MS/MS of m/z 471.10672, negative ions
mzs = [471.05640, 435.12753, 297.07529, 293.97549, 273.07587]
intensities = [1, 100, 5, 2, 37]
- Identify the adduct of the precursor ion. [M+Cl]-
- Empirical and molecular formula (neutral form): C21H24O10
- Fragmentation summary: 435.12753 C21H23O10-, 273.07587 C15H13O5-
- Which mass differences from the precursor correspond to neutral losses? ClH (hydrogen chloride) to 435.12753
- Compound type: Phenylpropanoids and polyketides > Flavonoids > Flavonoid glycosides
- Assign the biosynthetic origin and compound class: Shikimates and Phenylpropanoids / Flavonoids / Chalcones
- Which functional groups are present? ketone; phenol; alcohol; glycoside; benzene ring
- Identify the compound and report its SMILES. O=C(CCc1ccc(O)cc1)c1c(O)cc(OC2OC(CO)C(O)C(O)C2O)cc1O
- Name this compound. Trilobatin
- Instrument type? Orbitrap ID-X
- Energy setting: 15% (normalized)
